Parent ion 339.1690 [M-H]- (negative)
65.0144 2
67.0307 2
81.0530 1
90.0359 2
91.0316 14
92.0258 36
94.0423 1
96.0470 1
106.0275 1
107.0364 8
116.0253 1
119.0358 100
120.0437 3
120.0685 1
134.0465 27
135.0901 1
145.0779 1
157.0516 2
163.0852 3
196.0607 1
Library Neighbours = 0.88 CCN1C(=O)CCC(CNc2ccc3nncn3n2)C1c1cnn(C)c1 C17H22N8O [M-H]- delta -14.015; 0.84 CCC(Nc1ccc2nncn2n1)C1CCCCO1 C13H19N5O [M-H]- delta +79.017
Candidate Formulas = C16H20N8O (+0.8 ppm), C11H26FN6O3P (-7.4 ppm), C16H25FN4OS (+8.7 ppm), C13H24N8OS (-9.1 ppm); 41 CHNOPSFCl formulas within 10 ppm
Formula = C16H20N8O
Smiles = CN1C(=O)CCC(CNc2ccc3nncn3n2)C1c1cnn(C)c1
Instrument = Bruker timsTOF Pro 2
Collision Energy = 60 eV
Ccs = 183.8
